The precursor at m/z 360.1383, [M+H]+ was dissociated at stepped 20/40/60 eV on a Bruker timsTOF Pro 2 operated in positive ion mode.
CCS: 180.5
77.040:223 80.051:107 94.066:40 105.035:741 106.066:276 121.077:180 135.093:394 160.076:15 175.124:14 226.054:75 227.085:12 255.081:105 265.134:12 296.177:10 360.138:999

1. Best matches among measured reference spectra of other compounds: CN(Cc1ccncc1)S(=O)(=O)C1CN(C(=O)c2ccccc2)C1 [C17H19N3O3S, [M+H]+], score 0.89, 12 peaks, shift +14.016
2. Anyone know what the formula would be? C18H21N3O3S
3. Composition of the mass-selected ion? C18H22N3O3S+
4. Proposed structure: CC(c1ccncc1)N(C)S(=O)(=O)C1CN(C(=O)c2ccccc2)C1
5. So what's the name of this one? 1-benzoyl-N-methyl-N-[1-(pyridin-4-yl)ethyl]azetidine-3-sulfonamide
